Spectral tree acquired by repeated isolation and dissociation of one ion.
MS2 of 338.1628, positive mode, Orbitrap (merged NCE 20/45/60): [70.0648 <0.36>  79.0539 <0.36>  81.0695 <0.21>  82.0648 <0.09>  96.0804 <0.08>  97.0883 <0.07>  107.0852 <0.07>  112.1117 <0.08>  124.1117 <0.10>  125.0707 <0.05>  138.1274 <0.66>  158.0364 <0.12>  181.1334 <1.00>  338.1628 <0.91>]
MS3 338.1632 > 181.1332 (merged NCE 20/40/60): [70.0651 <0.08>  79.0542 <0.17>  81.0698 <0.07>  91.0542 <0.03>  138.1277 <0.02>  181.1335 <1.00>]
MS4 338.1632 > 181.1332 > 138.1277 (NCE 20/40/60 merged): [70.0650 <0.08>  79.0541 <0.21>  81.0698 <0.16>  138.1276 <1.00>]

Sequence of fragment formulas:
C17H25ClN3O2+ -(C7H8ClNO)-> C10H17N2O+ -(CHNO)-> C9H16N+
Which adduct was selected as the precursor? [M+H]+. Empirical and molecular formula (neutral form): C17H24ClN3O2. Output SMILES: COc1ccc(Cl)cc1NC(=O)NC1CC2CCCC(C1)N2C.
